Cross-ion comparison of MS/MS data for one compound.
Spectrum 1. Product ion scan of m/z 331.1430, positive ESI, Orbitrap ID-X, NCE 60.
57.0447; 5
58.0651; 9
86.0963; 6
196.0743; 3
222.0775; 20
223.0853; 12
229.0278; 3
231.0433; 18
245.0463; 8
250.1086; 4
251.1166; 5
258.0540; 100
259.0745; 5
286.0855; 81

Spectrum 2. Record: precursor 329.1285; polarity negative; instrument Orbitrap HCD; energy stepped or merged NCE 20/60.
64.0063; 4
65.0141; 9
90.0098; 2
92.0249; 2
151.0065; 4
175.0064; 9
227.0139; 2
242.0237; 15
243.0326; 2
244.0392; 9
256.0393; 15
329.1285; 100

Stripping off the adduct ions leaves 330.1357 from 331.1430 as [M+H]+, 330.1358 from 329.1285 as [M-H]-.
Q: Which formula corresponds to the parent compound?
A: C16H19ClN6
Q: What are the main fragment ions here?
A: from the [M-H]- precursor, 256.0393 C12H7ClN5-, 244.0392 C11H7ClN5-, 242.0237 C11H5ClN5-
Q: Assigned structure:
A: CN(C)CCCNc1ncnc2c1cnn2-c1ccc(Cl)cc1
